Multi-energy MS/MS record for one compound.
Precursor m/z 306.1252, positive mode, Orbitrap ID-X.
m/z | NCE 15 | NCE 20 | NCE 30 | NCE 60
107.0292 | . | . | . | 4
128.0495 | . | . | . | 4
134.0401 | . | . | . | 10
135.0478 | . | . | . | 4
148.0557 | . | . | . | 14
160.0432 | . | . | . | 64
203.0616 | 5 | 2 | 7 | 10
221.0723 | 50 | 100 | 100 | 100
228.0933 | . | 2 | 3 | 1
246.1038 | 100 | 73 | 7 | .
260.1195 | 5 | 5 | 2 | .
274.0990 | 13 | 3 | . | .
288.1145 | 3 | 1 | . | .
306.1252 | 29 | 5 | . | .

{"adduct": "[M+H]+", "formula": "C15H16FN3O3", "smiles": "COC(=O)C(C)NC(=O)c1cc(C)n(-c2cccc(F)c2)n1"}
